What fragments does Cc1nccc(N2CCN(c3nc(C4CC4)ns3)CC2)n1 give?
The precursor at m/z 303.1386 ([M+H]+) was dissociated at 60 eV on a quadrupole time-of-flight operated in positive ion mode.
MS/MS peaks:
-----
68.050 : 16
69.046 : 34
93.045 : 94
95.061 : 85
100.022 : 35
108.069 : 17
109.077 : 56
121.077 : 11
122.073 : 14
127.033 : 40
134.072 : 32
135.070 : 15
136.087 : 92
162.103 : 100
163.101 : 28
204.125 : 49
-----
CCS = 174.8
